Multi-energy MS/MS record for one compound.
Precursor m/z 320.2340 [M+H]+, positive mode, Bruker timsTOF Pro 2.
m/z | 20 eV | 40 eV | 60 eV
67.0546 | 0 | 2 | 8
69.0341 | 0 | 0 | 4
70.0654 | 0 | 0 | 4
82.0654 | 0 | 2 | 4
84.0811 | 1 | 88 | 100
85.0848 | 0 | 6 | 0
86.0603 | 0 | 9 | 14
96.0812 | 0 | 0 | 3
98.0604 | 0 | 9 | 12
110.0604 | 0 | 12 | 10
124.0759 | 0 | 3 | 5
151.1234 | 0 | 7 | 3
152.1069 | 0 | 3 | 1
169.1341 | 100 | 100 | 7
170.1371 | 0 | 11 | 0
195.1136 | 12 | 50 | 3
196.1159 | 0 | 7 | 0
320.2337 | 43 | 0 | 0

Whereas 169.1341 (C9H17N2O+) is the most intense fragment under gentle conditions, 84.0811 (C5H10N+) prevails under harsh ones.
1. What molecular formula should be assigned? C18H29N3O2
2. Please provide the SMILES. O=C(NCC1CC2CCC1C2)N1CCCC(N2CCCC2=O)C1
